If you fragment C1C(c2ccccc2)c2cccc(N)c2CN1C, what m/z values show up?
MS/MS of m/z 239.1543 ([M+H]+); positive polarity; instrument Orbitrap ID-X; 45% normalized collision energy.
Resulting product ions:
| m/z | rel. int. | ion |
|---|---|---|
| 44.049 | 999 | C2H6N+ |
| 91.054 | 604 | C7H7+ |
| 106.065 | 61 | C7H8N+ |
| 115.054 | 73 | C9H7+ |
| 117.057 | 51 | C8H7N+ |
| 118.065 | 578 | C8H8N+ |
| 120.080 | 87 | C8H10N+ |
| 130.065 | 164 | C9H8N+ |
| 132.081 | 141 | C9H10N+ |
| 179.086 | 155 | C14H11+ |
| 181.089 | 324 | C13H11N+ |
| 196.112 | 351 | C14H14N+ |
| 208.112 | 88 | C15H14N+ |
| 210.128 | 58 | C15H16N+ |
| 239.154 | 172 | C16H19N2+ |
